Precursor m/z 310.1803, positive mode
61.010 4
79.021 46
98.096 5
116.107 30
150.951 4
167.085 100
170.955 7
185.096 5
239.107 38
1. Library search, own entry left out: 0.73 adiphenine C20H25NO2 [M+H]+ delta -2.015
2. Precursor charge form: [M+H-H2O]+
3. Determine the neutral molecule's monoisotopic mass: 327.1834
4. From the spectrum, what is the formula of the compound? C20H25NO3
5. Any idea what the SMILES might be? CCN(CC)CCOC(=O)C(O)(c1ccccc1)c1ccccc1
6. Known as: Benactyzine
7. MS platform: Orbitrap ID-X
8. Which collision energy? 30% (normalized)
